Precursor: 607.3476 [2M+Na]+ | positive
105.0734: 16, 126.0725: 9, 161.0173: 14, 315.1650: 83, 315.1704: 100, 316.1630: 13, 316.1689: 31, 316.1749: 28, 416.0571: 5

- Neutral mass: 292.1787
- Which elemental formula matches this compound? C16H24N2O3
- Which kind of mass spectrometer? Bruker timsTOF Pro 2
- Which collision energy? 60 eV
- Collision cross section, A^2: 242.7
